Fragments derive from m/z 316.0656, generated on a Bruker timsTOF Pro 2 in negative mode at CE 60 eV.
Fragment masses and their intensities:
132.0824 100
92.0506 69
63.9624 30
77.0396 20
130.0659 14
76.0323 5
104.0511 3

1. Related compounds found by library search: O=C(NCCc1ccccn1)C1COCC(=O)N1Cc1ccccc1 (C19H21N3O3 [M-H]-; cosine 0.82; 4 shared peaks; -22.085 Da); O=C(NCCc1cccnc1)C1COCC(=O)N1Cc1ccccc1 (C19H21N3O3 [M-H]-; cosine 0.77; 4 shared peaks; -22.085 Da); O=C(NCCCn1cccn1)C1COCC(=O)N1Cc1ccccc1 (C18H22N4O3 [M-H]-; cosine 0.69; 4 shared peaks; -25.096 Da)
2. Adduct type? [M-H]-
3. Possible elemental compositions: C16H15NO4S (+2.2 ppm), C14H18ClFNO2P (-6.0 ppm), C13H11N5O5 (-9.9 ppm); 58 CHNOPSFCl formulas within 10 ppm
4. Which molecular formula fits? C16H15NO4S
5. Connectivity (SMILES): C=CCN(c1ccccc1)S(=O)(=O)c1cccc(C(=O)O)c1
